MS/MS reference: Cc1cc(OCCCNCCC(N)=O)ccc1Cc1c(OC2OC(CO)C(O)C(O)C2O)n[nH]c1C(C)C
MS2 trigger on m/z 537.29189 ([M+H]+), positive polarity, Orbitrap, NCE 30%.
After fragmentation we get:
375.23950 100 C20H31N4O3+
316.20242 46 C18H26N3O2+
273.16025 21 C16H21N2O2+
249.16019 5 C14H21N2O2+
237.16010 68 C13H21N2O2+
178.12293 44 C11H16NO+
166.12288 4 C10H16NO+
139.08668 17 C7H11N2O+
129.10226 45 C6H13N2O+
112.07568 4 C6H10NO+
44.04952 10 C2H6N+
